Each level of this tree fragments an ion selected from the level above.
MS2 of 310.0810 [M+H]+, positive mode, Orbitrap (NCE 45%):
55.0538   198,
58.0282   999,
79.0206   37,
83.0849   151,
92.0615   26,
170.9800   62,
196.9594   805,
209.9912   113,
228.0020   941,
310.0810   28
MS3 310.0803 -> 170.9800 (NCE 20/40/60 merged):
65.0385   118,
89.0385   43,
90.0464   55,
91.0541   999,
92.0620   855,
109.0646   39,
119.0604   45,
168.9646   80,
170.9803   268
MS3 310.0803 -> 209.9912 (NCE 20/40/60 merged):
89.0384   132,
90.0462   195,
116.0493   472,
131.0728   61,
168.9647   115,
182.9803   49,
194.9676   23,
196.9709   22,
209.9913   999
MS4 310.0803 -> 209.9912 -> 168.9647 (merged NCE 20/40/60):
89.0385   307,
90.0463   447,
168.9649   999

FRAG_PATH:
C15H21BrNO+ -(C8H13NO)-> C7H8Br+
C15H21BrNO+ -(C6H12O)-> C9H9BrN+ -(C2H3N)-> C7H6Br+
FORMULA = C15H20BrNO
SMILES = Cc1ccc(C(=O)N(C)C2CCCCC2)cc1Br
